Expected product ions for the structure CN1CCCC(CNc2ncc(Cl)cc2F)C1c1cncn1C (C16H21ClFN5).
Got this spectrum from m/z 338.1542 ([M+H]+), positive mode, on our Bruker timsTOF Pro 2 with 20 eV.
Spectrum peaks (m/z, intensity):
MZ=83.061; h=15
MZ=110.097; h=55
MZ=135.092; h=7
MZ=161.108; h=6
MZ=180.150; h=96
MZ=192.150; h=73
MZ=307.113; h=100
MZ=338.155; h=70
